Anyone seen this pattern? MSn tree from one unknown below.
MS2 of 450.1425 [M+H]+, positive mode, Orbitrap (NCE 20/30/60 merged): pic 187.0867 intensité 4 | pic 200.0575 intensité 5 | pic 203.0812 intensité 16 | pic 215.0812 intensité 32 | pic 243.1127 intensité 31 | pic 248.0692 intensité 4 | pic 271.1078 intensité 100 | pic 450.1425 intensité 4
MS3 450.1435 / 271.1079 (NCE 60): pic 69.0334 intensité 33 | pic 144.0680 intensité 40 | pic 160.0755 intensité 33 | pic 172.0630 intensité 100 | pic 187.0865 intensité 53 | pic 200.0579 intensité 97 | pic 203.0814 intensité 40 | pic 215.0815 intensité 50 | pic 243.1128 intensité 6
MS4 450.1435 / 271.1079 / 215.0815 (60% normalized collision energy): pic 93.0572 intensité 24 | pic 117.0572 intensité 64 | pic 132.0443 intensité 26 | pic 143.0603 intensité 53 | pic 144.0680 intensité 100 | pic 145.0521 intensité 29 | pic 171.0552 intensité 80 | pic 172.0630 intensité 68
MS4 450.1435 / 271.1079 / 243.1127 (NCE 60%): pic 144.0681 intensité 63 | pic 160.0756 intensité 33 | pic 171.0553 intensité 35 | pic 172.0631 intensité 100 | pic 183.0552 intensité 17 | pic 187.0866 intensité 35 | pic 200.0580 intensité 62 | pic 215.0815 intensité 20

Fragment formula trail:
C22H20F4N3O3+, minus C7H5F4N gives C15H15N2O3+, minus C3H4O gives C12H11N2O2+
C22H20F4N3O3+, minus C7H5F4N gives C15H15N2O3+, minus CO gives C14H15N2O2+
formula	C22H19F4N3O3
smiles	COc1ccc(-c2ccc(=O)n(CCCC(=O)Nc3ccc(F)c(C(F)(F)F)c3)n2)cc1
